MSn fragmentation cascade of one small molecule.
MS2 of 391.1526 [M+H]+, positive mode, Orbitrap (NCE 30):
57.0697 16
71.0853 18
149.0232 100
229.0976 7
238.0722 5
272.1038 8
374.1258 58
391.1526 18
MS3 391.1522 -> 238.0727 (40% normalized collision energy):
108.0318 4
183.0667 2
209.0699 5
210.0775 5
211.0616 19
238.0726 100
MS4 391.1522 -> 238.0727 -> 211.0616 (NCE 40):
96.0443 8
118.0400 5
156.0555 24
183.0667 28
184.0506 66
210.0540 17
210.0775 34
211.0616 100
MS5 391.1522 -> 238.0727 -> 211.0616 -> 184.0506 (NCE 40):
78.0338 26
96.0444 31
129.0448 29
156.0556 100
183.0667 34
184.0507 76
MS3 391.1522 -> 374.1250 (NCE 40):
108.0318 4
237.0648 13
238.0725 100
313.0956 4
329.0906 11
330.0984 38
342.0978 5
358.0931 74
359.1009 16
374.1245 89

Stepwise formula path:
C20H19N6O3+ -(C8H11NO2)-> C12H8N5O+ -(CHN)-> C11H7N4O+ -(CHN)-> C10H6N3O+
C20H19N6O3+ -(H3N)-> C20H16N5O3+
Molecular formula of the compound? C20H18N6O3. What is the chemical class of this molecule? Pyrimidines and pyrimidine derivatives. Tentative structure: COc1ccc(-c2cc3nccn3c(Nc3ncccc3C(N)=O)n2)cc1OC. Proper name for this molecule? BAY 61-3606.
